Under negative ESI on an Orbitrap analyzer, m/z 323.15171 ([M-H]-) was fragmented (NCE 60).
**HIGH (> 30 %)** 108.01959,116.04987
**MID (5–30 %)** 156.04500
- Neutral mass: 324.1586
- What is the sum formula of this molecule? C18H20N4O2
- Assign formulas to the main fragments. 156.04500 C10H6NO-
- Structural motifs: amide; benzene ring; indole; pyrazole
- 2D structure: O=C(Cn1ccc2ccccc21)Nc1cnn(C2CCOCC2)c1
